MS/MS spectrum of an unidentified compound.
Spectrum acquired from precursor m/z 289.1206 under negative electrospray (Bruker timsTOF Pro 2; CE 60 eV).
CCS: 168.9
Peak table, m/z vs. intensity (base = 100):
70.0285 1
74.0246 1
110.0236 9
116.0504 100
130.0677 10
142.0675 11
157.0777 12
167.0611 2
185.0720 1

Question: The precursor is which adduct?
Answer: [M-H]-
Question: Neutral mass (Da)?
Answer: 290.1267
Question: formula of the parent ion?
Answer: C15H17N2O4-
Question: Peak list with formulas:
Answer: 157.0777 C10H9N2-, 142.0675 C10H8N-, 130.0677 C9H8N-, 116.0504 C8H6N-
Question: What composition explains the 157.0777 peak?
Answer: C10H9N2-
Question: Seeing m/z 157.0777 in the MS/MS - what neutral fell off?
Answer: C5H8O4
Question: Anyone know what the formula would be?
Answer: C15H18N2O4
Question: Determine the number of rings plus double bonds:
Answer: 8
Question: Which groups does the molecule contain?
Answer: carboxylic acid; amide; methoxy; benzene ring; indole
Question: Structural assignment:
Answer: COC(C)C(=O)NC(Cc1c[nH]c2ccccc12)C(=O)O
